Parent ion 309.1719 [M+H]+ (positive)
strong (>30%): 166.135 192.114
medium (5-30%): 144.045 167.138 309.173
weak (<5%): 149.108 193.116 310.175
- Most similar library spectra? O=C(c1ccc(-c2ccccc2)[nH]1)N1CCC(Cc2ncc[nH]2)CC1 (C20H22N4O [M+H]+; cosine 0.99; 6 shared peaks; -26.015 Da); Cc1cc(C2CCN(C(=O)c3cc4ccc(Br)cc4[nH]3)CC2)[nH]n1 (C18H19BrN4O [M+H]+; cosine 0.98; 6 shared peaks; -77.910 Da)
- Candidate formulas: C18H20N4O (+3.0 ppm), C14H28O5S (-3.6 ppm), C13H26FN2O3P (-6.1 ppm), C15H24N4OS (-8.0 ppm), C15H26F2O2S (+8.0 ppm); 23 CHNOPSFCl formulas within 10 ppm
- Elemental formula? C18H20N4O
- Annotated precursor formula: C18H21N4O+
- What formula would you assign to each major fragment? 192.114 C10H14N3O+, 166.135 C9H16N3+, 144.045 C9H6NO+
- Predicted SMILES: Cc1cc(C2CCN(C(=O)c3cc4ccccc4[nH]3)CC2)[nH]n1
- Instrument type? Bruker timsTOF Pro 2
- CE: 20 eV
- Collision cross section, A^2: 177.0
